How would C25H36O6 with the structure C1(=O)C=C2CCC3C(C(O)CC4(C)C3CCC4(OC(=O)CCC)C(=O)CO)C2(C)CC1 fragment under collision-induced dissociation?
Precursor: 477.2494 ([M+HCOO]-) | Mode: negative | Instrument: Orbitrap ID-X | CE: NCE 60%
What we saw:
44.998/1000 (CHO2-),87.045/53 (C4H7O2-),137.060/25
